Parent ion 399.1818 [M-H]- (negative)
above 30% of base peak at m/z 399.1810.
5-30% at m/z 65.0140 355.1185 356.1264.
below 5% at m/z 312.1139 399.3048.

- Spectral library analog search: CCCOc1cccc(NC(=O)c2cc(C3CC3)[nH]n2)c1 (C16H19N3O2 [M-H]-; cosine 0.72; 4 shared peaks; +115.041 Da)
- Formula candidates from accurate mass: C24H24N4O2 (-2.1 ppm), C9H25F5N10S (-3.4 ppm), C22H23F3N4 (+4.0 ppm), C17H37O4PS2 (+5.0 ppm); 53 CHNOPSFCl formulas within 5 ppm
- What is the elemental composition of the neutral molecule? C24H24N4O2
- what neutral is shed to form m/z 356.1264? C3H7
- Deduced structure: Cc1[nH]nc2c1C(c1cc(CO)cc(-c3ccccc3)c1)(C(C)C)C(C#N)=C(N)O2
- So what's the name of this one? SHIN1
- MS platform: Orbitrap ID-X
- Which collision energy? 20% (normalized)
